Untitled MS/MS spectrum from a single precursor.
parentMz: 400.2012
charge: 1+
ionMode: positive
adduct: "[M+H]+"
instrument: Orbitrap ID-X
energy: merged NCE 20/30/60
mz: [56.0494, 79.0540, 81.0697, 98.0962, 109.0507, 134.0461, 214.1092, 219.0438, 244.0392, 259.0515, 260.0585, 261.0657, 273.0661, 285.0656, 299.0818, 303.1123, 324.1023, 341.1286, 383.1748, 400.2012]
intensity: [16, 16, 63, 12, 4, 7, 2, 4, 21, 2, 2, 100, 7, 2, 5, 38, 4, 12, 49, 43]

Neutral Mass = 399.1938
Precursor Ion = C20H27ClN7+
Fragments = 383.1748 C20H24ClN6+, 303.1123 C14H16ClN6+, 261.0657 C11H10ClN6+, 244.0392 C11H7ClN5+, 81.0697 C6H9+
Neutral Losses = H3N (ammonia) to 383.1748
Formula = C20H26ClN7
Smiles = CC(C)n1cnc2c(Nc3cccc(Cl)c3)nc(NC3CCCCC3N)nc21
